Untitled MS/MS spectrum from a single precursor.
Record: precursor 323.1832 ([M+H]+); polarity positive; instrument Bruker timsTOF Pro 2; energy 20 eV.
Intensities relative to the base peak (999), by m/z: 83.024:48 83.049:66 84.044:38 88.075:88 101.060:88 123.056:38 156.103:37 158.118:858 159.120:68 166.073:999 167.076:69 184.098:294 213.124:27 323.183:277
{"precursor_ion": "C14H23N6O3+", "formula": "C14H22N6O3", "rdbe": "7", "groups": "urea, morpholine", "name": "N-[(1-cyclopropyl-1H-1,2,3,4-tetrazol-5-yl)methyl]-7-methyl-2,6-dioxa-9-azaspiro[4.5]decane-9-carboxamide", "smiles": "CC1CN(C(=O)NCc2nnnn2C2CC2)CC2(CCOC2)O1"}
